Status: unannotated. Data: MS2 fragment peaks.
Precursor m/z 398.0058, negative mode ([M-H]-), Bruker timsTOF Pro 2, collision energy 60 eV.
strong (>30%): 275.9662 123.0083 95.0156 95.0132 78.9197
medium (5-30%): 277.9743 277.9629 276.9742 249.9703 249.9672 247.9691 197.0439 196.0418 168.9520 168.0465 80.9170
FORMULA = C16H18BrNO4S
SMILES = CCOc1ccc(OCC)c(S(=O)(=O)Nc2ccc(Br)cc2)c1
